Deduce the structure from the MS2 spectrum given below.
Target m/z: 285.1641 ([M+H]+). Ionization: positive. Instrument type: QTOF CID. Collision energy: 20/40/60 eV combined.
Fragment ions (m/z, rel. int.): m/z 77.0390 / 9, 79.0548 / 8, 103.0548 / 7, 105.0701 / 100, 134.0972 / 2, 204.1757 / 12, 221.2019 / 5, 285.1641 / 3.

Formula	C14H24N2O2S
Smiles	c1cccc(CS(=O)(=O)NC(CN)CC(C)C)c1C
